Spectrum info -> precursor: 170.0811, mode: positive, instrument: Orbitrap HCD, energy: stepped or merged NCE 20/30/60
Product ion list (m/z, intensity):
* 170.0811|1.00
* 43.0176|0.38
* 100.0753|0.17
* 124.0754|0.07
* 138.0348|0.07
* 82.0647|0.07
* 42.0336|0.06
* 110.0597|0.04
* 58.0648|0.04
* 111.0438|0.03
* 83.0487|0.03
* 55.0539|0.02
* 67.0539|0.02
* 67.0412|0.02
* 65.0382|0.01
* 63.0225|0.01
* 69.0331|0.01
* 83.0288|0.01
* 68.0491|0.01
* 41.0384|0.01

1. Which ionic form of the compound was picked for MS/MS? [M+H]+
2. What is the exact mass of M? 169.0739
3. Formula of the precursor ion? C8H12NO3+
4. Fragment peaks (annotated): 124.0754 C7H10NO+; 82.0647 C5H8N+; 43.0176 C2H3O+
5. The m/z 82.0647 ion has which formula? C5H8N+
6. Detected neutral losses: CH2O2 (formic acid (or H2O + CO)) to 124.0754
7. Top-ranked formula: C8H11NO3
8. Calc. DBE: 4
9. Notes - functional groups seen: carboxylic acid
10. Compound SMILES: Cc1noc(C)c1C(C)C(=O)O
